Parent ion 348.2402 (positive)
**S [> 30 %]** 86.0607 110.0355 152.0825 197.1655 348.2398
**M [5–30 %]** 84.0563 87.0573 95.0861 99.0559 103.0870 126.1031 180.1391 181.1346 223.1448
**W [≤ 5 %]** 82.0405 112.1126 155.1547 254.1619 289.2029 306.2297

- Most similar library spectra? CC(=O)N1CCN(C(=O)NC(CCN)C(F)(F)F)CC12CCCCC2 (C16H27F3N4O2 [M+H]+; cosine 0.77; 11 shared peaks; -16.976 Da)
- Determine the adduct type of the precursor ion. [M+H]+
- Neutral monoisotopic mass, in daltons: 347.2321
- Formula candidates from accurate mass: C18H29N5O2 (+2.3 ppm), C13H30ClN9 (+4.8 ppm), C16H28F3N5 (+9.3 ppm); 13 CHNOPSFCl formulas within 10 ppm
- State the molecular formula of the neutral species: C18H29N5O2
- MS2 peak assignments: 197.1655 C11H21N2O+; 181.1346 C10H17N2O+; 152.0825 C7H10N3O+; 126.1031 C6H12N3+; 110.0355 C4H4N3O+; 99.0559 C4H7N2O+; 95.0861 C7H11+; 86.0607 C4H8NO+
- Detected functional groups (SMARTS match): amide; urea; piperazine; pyrazole
- Structure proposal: CC(=O)N1CCN(C(=O)Nc2ccn(C(C)C)n2)CC12CCCCC2
- Name: 1-acetyl-N-[1-(propan-2-yl)-1H-pyrazol-3-yl]-1,4-diazaspiro[5.5]undecane-4-carboxamide
- Instrument: Bruker timsTOF Pro 2
- Collision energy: stepped 20/40/60 eV
- CCS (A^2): 188.5
